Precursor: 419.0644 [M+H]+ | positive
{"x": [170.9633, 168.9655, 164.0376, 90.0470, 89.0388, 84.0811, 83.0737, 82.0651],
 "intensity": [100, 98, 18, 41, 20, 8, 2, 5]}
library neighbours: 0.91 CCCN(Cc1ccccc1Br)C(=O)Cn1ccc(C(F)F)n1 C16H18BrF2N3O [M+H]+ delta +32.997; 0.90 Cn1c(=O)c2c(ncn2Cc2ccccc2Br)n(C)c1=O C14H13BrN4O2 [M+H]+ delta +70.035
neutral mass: 418.0562
formula: C16H23BrN2O4S
fragments: 168.9655 C7H6Br+, 164.0376 C5H10NO3S+, 90.0470 C7H6+, 89.0388 C7H5+, 84.0811 C5H10N+, 82.0651 C5H8N+
diagnostic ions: 84.0811 = tetrahydropyridinium (piperidine type)
rdbe: 6
smiles: CCOC(=O)C1CCCN(S(=O)(=O)N(C)Cc2ccccc2Br)C1
name: ethyl 1-{[(2-bromophenyl)methyl](methyl)sulfamoyl}piperidine-3-carboxylate
instrument: Bruker timsTOF Pro 2
collision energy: 60 eV
ccs: 177.2
